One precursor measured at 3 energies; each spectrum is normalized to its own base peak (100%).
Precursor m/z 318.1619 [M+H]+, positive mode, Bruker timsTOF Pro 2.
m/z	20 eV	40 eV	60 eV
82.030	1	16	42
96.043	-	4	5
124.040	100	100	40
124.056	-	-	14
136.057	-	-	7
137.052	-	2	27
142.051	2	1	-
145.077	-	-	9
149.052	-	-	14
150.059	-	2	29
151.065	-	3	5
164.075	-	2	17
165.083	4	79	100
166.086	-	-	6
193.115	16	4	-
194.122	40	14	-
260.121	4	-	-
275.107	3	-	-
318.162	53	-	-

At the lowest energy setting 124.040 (C6H6NO2+) is the base peak; at the highest, 165.083 (C9H10FN2+) is.
Q: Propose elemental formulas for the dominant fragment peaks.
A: 194.122 C11H15FN2+; 193.115 C11H14FN2+; 165.083 C9H10FN2+; 164.075 C9H9FN2+; 150.059 C8H7FN2+; 149.052 C8H6FN2+; 124.056 C7H7FN+; 124.040 C6H6NO2+
Q: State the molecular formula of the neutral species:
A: C17H20FN3O2
Q: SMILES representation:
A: CCCN1CCN(C(=O)c2nc(C)oc2C)c2cc(F)ccc21
